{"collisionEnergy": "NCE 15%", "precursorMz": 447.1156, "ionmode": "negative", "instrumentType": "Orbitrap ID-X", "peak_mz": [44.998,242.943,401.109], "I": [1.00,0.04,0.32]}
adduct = [M+HCOO]-
formula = C21H23ClN2O2S
fragments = 401.109 C21H22ClN2O2S-
groups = amide; thioether; benzene ring; piperidine; aryl chloride
name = 1-(2-CHLOROBENZOYL)-N-{[4-(METHYLSULFANYL)PHENYL]METHYL}PIPERIDINE-3-CARBOXAMIDE
smiles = CSc1ccc(CNC(=O)C2CCCN(C(=O)c3ccccc3Cl)C2)cc1
